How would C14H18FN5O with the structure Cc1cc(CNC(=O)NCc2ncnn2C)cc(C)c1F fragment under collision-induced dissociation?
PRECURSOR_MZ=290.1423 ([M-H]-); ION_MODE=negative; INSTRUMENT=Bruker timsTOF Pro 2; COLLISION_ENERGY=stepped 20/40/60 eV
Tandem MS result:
(290.143 100)
(150.071 34)
(178.067 26)
(82.042 22)
(207.095 20)
(92.026 6)
(65.014 5)
CCS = 172.6
